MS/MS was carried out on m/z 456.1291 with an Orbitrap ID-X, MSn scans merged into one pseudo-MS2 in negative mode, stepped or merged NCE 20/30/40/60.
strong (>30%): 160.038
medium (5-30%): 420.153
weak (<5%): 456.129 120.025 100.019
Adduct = [M+Cl]-
Candidate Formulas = C18H29ClFN3O3S (-1.2 ppm), C21H22F3N3O3 (-3.9 ppm), C16H28FN5O3S2 (-4.9 ppm); 80 CHNOPSFCl formulas within 5 ppm
Formula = C21H22F3N3O3
Precursor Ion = C21H22ClF3N3O3-
Fragments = 420.153 C21H21F3N3O3-; 160.038 C7H5F3N-; 120.025 C7H3FN-; 100.019 C7H2N-
Neutral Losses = ClH (hydrogen chloride) to 420.153
Smiles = CCOc1ccc(N2CC(CNC(=O)Nc3ccc(C(F)(F)F)cc3)CC2=O)cc1
